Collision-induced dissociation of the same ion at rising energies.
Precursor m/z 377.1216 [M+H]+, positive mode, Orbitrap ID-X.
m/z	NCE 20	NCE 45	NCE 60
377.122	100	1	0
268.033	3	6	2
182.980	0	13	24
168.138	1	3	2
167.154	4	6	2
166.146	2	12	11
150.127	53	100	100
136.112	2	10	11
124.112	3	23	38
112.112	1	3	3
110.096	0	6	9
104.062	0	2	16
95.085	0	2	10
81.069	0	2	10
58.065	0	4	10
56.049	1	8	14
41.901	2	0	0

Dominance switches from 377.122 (C19H26BrN2O+) to 150.127 (C10H16N+) across the collision energy range.
1. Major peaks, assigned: 182.980 C8H8Br+, 166.146 C10H18N2+, 150.127 C10H16N+, 136.112 C9H14N+, 124.112 C8H14N+, 104.062 C8H8+, 81.069 C6H9+, 58.065 C3H8N+
2. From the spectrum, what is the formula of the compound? C19H25BrN2O
3. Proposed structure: c1(Br)ccccc1CCC(=O)N1CC(N2CC3CCCC3C2)C1
